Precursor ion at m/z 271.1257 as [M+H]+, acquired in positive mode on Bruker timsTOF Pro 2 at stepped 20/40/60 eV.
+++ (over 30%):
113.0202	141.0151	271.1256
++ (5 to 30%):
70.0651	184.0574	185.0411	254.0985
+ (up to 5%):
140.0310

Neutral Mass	270.1180
Fragments	184.0574 C9H8F2NO+; 141.0151 C7H3F2O+; 113.0202 C6H3F2+
Formula	C13H16F2N2O2
Smiles	CC(N)C1CN(C(=O)c2cccc(F)c2F)CCO1
